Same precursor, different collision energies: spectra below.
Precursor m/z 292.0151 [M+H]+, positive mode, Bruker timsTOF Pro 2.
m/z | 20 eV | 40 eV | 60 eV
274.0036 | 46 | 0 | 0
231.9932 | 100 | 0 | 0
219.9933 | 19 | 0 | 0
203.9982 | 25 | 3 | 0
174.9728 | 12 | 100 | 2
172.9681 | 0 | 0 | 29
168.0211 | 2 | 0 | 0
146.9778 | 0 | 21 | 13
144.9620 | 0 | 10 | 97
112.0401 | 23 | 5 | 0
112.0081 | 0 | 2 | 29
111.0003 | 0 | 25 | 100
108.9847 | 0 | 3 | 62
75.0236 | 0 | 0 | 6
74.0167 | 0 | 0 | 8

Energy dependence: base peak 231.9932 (C9H8Cl2NO2+) at low CE -> 111.0003 (C6H4Cl+) at high CE.
1. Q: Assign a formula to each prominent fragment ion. 274.0036 C11H10Cl2NO3+; 231.9932 C9H8Cl2NO2+; 219.9933 C8H8Cl2NO2+; 203.9982 C8H8Cl2NO+; 174.9728 C7H5Cl2O+; 146.9778 C6H5Cl2+; 144.9620 C6H3Cl2+; 112.0401 C5H6NO2+
2. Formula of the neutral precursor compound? C11H11Cl2NO4
3. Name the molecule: 3-[2-(2,4-dichlorophenoxy)acetamido]propanoic acid
4. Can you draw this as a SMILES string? C(=O)(O)CCNC(=O)COc1ccc(Cl)cc1Cl
